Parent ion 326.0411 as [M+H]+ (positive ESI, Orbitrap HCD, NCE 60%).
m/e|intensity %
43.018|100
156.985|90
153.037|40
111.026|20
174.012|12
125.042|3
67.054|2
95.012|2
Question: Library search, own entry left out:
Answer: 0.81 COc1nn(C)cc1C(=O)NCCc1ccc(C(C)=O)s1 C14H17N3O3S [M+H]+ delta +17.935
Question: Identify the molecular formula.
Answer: C15H13ClFNO2S
Question: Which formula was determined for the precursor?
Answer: C15H14ClFNO2S+
Question: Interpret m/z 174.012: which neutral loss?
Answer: C8H8OS
Question: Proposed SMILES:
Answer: c1(CCNC(=O)c2c(F)cccc2Cl)ccc(C(C)=O)s1
